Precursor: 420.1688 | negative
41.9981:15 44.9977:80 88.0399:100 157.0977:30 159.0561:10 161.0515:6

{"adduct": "[M+HCOO]-", "formula": "C18H22FN5O3", "diagnostic_ions": "41.9981 = cyanate", "smiles": "COCC(=O)N1CCN(C(=O)NCc2ccc(-n3ccnc3)c(F)c2)CC1", "name": "N-{[3-fluoro-4-(1H-imidazol-1-yl)phenyl]methyl}-4-(2-methoxyacetyl)piperazine-1-carboxamide", "instrument": "Orbitrap ID-X", "collision_energy": "NCE 60"}
